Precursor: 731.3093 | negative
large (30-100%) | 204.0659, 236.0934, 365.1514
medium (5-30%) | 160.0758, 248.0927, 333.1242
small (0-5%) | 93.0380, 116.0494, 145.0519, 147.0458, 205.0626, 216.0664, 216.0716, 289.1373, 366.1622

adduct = [2M-H]-
formula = C21H22N2O4
rdbe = 12
smiles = COC(=O)C(Cc1c[nH]c2ccccc12)NC(=O)CCc1ccccc1O
instrument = Bruker timsTOF Pro 2
collision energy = 40 eV
ccs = 257.6
